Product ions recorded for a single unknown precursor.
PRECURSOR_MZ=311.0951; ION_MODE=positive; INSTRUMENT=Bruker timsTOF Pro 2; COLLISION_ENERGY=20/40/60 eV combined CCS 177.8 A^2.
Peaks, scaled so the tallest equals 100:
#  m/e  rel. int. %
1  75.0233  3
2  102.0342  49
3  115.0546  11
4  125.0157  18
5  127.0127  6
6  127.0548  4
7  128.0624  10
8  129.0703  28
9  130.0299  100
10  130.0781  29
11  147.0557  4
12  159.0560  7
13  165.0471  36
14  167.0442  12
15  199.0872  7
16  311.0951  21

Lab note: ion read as [M+H]+, so M = 311.0951 - 1.0073 = 310.0878 Da.
63 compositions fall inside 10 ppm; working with C18H15ClN2O (+1.7 ppm; RDBE 12).
Breaking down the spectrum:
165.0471 C10H10Cl+, loss of C8H6N2O
130.0781 C10H10+, loss of C8H6ClN2O
130.0299 C8H4NO+, loss of C10H12ClN
129.0703 C10H9+, loss of C8H7ClN2O
125.0157 C7H6Cl+, loss of C11H10N2O; chlorobenzyl
115.0546 C9H7+, loss of C9H9ClN2O
102.0342 C7H4N+, loss of C11H12ClNO
We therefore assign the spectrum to N#Cc1cccc(C(=O)N2CCCC2c2ccc(Cl)cc2)c1, a compound of formula C18H15ClN2O.
